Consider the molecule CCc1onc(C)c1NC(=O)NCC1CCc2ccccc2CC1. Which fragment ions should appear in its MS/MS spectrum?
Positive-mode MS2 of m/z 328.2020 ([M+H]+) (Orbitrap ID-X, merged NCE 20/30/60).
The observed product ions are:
• [42.0340:3] (C2H4N+)
• [44.0495:6] (C2H6N+)
• [57.0336:5]
• [58.0651:33] (C3H8N+)
• [71.0602:2] (C3H7N2+)
• [72.0809:5] (C4H10N+)
• [82.0651:6] (C5H8N+)
• [86.0597:100] (C4H8NO+)
• [100.0756:9] (C5H10NO+)
• [110.0597:38] (C6H8NO+)
• [117.0700:18] (C9H9+)
• [127.0862:42] (C6H11N2O+)
• [159.1164:5] (C12H15+)
• [328.2019:5] (C19H26N3O2+)
